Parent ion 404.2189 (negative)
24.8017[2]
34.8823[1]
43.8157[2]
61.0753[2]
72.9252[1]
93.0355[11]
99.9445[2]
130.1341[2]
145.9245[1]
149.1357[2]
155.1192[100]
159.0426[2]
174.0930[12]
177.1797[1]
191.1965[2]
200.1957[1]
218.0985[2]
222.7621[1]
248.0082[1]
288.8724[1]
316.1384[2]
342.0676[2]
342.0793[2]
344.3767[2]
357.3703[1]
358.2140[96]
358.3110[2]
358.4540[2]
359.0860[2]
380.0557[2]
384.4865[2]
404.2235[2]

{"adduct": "[M+HCOO]-", "formula": "C20H29N3O3", "smiles": "CCOc1ccc(C2CC2NC(=O)N2CCC(CC(=O)NC)CC2)cc1", "instrument": "Bruker timsTOF Pro 2", "collision_energy": "stepped 20/40/60 eV", "ccs": "209.0"}
